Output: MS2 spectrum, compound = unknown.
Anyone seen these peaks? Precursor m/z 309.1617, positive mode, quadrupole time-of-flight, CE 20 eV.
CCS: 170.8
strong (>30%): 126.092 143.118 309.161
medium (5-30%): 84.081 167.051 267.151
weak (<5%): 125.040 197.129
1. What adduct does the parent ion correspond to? [M+H]+
2. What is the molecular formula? C16H21FN2O3
3. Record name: N-(1-acetylpiperidin-4-yl)-3-(4-fluorophenoxy)propanamide
4. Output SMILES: CC(=O)N1CCC(NC(=O)CCOc2ccc(F)cc2)CC1
